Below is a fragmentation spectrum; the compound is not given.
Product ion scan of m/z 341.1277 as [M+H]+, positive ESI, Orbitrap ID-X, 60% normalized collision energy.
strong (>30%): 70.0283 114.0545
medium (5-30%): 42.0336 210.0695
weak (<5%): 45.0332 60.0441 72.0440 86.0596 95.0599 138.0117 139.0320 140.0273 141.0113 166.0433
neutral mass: 340.1205
precursor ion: C14H21N4O4S+
fragments: 210.0695 C9H12N3OS+; 114.0545 C5H8NO2+; 70.0283 C3H4NO+; 42.0336 C2H4N+
formula: C14H20N4O4S
rdbe: 7
groups: urea, morpholine, thiazole
smiles: Cc1cnc(N(C(=O)N2CCOCC2)C(=O)N2CCOCC2)s1
